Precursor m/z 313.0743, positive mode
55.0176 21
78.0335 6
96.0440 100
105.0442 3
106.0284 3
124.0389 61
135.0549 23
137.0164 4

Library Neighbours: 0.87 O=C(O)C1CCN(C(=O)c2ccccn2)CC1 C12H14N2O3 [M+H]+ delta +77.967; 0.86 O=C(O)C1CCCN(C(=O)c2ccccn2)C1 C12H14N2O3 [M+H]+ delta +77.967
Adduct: [M+H]+
Formula: C15H12N4O2S
Precursor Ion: C15H13N4O2S+
Smiles: s1ccc(-c2noc(C3CN(C(=O)c4cccnc4)C3)n2)c1
Instrument: Orbitrap ID-X
Collision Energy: 60% (normalized)
